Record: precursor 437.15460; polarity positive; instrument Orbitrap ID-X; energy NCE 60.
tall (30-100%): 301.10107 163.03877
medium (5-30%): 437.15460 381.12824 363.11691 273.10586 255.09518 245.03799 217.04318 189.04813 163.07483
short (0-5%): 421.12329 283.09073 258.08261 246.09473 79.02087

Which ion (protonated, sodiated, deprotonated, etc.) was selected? [M+H]+. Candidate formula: C24H24N2O4S. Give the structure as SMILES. CCc1c2c(nc3sc(C(=O)c4ccc5c(c4)OCCO5)c(N)c13)CC(C)(C)CC2=O.
